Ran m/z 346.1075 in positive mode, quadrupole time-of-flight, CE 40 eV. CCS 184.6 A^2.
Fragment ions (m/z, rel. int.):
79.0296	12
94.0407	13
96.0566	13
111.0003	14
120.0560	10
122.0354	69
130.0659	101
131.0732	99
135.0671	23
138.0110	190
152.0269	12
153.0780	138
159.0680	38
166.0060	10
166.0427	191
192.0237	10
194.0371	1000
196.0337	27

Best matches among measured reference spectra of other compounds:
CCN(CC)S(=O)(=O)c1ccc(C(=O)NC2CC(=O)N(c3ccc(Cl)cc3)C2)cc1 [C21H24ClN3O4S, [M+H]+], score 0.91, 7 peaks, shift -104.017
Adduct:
[M+H]+
So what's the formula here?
C16H16ClN5O2
Assign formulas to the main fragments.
194.0371 C10H9ClNO+, 166.0427 C9H9ClN+, 138.0110 C7H5ClN+, 131.0732 C9H9N+, 130.0659 C9H8N+, 122.0354 C5H4N3O+
Suggested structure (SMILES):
CNC(=O)c1ccc(NC2CC(=O)N(c3ccccc3Cl)C2)nn1
Known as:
6-{[1-(2-chlorophenyl)-5-oxopyrrolidin-3-yl]amino}-N-methylpyridazine-3-carboxamide
